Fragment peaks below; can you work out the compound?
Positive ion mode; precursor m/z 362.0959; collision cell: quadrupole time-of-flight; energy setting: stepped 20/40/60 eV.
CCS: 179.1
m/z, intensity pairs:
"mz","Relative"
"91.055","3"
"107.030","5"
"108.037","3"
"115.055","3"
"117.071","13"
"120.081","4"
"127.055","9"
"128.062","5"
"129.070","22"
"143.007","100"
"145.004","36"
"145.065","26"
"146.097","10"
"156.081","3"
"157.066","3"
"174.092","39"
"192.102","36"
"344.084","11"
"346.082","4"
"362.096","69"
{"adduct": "[M+H]+", "fragments": "192.102 C11H14NO2+; 143.007 C7H5ClF+; 129.070 C10H9+", "diagnostic_ions": "91.055 = benzyl/tropylium", "formula": "C19H17ClFNO3", "smiles": "O=C(O)C1CN(C(=O)Cc2c(F)cccc2Cl)CC1c1ccccc1", "name": "rac-(3R,4R)-1-[2-(2-chloro-6-fluorophenyl)acetyl]-4-phenylpyrrolidine-3-carboxylic acid"}
